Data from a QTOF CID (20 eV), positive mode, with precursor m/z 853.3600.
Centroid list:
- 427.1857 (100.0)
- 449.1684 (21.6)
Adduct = [2M+H]+
Formula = C21H25F3N2O4
